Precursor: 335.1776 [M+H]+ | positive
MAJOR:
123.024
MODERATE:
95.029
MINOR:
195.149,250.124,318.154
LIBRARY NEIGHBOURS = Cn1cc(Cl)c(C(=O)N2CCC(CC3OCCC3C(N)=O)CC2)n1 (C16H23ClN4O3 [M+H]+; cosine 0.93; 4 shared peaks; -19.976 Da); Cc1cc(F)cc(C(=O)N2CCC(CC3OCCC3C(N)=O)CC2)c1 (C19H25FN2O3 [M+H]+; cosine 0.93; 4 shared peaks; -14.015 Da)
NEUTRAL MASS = 334.1693
CANDIDATE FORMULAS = C11H23FN8OS (+1.1 ppm), C16H28FO4P (-1.8 ppm), C18H23FN2O3 (+3.2 ppm), C11H26N8S2 (-5.6 ppm), C11H20F2N8O2 (+7.8 ppm); 40 CHNOPSFCl formulas within 10 ppm
FORMULA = C18H23FN2O3
RDBE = 8
SMILES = c1(C(=O)N2CCC(CC3OCCC3C(N)=O)CC2)ccccc1F
NAME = (2R,3R)-2-{[1-(2-fluorobenzoyl)piperidin-4-yl]methyl}oxolane-3-carboxamide
INSTRUMENT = Bruker timsTOF Pro 2
COLLISION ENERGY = 40 eV
CCS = 174.9
